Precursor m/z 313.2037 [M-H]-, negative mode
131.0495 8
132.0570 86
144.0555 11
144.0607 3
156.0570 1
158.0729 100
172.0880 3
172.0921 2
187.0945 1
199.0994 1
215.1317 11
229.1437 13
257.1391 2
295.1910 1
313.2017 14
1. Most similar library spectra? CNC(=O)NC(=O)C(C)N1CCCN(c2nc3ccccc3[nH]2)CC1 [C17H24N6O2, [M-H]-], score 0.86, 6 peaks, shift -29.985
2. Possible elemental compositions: C10H28ClFN8 (+0.1 ppm), C18H26N4O (+1.0 ppm), C18H34S2 (+2.5 ppm), C17H30O5 (+5.3 ppm), C15H30N4OS (-9.7 ppm); 14 CHNOPSFCl formulas within 10 ppm
3. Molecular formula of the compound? C18H26N4O
4. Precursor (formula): C18H25N4O-
5. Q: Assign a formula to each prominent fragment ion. 229.1437 C13H17N4-, 172.0880 C10H10N3-, 158.0729 C9H8N3-, 144.0555 C8H6N3-, 132.0570 C7H6N3-
6. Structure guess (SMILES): C=CCCC(O)CN1CCCN(c2nc3ccccc3[nH]2)CC1
7. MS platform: Bruker timsTOF Pro 2
8. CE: 40 eV
9. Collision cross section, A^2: 175.2
